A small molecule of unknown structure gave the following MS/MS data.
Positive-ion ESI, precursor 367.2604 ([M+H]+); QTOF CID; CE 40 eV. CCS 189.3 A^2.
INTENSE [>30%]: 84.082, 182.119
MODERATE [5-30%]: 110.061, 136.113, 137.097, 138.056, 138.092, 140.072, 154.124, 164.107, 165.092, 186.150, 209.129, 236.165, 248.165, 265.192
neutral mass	366.2519
precursor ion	C20H35N2O4+
fragments	265.192 C15H25N2O2+; 209.129 C11H17N2O2+; 182.119 C10H16NO2+; 165.092 C10H13O2+; 154.124 C9H16NO+; 138.092 C8H12NO+; 137.097 C9H13O+; 84.082 C5H10N+
diagnostic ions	84.082 = tetrahydropyridinium (piperidine type)
formula	C20H34N2O4
rdbe	5
groups	amide, lactam, piperidine
smiles	CC(C)CC1CC(C(=O)N2CCC(OCC3CCCO3)CC2)CC(=O)N1
